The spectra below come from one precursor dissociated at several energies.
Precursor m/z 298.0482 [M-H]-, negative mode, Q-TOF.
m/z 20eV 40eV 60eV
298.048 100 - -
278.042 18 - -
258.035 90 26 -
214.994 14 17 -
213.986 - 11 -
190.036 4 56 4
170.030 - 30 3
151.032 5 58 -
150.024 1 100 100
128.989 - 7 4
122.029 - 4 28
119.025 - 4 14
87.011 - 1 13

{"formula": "C9H12F3N3O3S", "smiles": "O=S(=O)(c1c[nH]c(C(=O)NCC(F)(F)F)c1)N(C)C"}
